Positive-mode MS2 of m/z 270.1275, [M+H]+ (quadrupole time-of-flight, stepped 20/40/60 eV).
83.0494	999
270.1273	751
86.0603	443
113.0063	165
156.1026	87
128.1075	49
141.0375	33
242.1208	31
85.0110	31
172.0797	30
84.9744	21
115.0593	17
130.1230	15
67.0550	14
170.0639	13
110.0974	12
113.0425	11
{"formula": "C12H19N3O2S", "smiles": "CCc1nnsc1C(=O)N(CC)CC1CCOC1", "name": "N,4-diethyl-N-[(oxolan-3-yl)methyl]-1,2,3-thiadiazole-5-carboxamide"}
